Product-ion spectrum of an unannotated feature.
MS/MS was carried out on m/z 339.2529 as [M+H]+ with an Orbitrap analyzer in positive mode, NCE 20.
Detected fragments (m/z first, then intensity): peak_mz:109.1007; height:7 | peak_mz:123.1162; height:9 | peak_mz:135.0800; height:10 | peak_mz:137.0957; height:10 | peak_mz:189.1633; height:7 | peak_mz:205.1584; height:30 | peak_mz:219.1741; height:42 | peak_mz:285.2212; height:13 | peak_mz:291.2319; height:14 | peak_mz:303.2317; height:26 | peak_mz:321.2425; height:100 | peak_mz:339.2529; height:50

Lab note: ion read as [M+H]+, so M = 339.2529 - 1.0073 = 338.2456 Da.
There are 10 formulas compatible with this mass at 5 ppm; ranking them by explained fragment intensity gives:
C20H34O4 -0.3 ppm, 86%
C13H34N6O2S -2.3 ppm, 52%
C17H35FO5 -3.6 ppm, 43%
C18H36F2OS +0.4 ppm, 37%
C13H31FN6O3 +4.3 ppm, 29%
m/z 189.1633: C14H21+ (C20H34O4); unassigned (C13H34N6O2S).
The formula C20H34O4 best accounts for the observed fragments, at -0.3 ppm and RDBE 4.
Annotated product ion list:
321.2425 C20H33O3+, loss of water (H2O)
303.2317 C20H31O2+, loss of two waters (H4O2)
291.2319 C19H31O2+, loss of CH4O2
285.2212 C20H29O+, loss of H6O3
219.1741 C15H23O+, loss of C5H12O3
205.1584 C14H21O+, loss of C6H14O3
137.0957 C9H13O+, loss of C11H22O3
135.0800 C9H11O+, loss of C11H24O3
123.1162 C9H15+, loss of C11H20O4
These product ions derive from CC1=CC(=O)C2C(C)(C)CCCC2(C)C1CCC(C)(O)C(O)CO, molecular formula C20H34O4.
